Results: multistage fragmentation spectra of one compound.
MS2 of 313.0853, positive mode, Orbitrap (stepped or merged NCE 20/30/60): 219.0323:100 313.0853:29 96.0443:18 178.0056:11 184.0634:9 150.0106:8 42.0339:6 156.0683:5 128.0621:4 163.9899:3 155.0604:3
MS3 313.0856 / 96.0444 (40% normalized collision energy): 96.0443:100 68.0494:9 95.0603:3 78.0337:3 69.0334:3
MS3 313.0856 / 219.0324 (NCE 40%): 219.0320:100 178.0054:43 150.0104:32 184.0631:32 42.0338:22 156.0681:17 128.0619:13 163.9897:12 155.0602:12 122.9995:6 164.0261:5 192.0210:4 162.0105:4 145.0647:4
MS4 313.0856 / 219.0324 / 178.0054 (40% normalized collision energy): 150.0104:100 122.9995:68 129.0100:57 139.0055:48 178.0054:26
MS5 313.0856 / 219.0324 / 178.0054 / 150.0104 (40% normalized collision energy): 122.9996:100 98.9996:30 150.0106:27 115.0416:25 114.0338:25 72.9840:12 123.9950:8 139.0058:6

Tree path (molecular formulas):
C16H14ClN4O+, minus C5H6N2 gives C11H8ClN2O+, minus C2H3N gives C9H5ClNO+, minus CO gives C8H5ClN+
- Precursor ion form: [M+H]+
- Molecular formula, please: C16H13ClN4O
- Proposed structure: Cn1cc(C(=O)Nc2ccncc2)c(-c2ccccc2Cl)n1
